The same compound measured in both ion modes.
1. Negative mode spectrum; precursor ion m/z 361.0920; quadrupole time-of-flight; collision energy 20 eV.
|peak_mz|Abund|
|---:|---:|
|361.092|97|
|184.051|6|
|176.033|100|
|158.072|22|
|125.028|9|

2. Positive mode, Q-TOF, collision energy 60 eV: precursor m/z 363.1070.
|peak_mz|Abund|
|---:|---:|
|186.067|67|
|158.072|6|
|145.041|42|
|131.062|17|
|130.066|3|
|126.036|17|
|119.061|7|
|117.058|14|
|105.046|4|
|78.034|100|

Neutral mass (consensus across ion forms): 362.0993 from 361.0920 as [M-H]-, 362.0997 from 363.1070 as [M+H]+
FORMULA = C17H13F3N4O2
FRAGMENTS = from the [M+H]+ precursor, 78.034 C5H4N+
SMILES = Cc1c(C(=O)Nc2ccc(OC(F)F)c(F)c2)cnn1-c1ccccn1
